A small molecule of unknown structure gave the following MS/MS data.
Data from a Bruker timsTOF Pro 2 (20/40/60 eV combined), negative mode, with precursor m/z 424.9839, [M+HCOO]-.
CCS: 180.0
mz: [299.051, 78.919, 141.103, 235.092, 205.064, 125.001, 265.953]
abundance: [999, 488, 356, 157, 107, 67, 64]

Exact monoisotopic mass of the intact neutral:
379.9864
Identify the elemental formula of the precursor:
C13H18BrN2O5S2-
Can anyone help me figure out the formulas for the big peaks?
299.051 C12H15N2O3S2-; 141.103 C7H13N2O-; 78.919 Br-
Calculated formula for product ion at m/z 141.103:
C7H13N2O-
What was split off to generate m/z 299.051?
CH3BrO2
Notable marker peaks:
78.919 = bromide
What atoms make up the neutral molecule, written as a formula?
C12H17BrN2O3S2
What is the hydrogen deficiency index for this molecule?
5
Key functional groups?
amide, sulfonamide, piperidine, thiophene, aryl bromide
Tentative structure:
CNC(=O)C1CCCCN1S(=O)(=O)c1cc(Br)sc1C
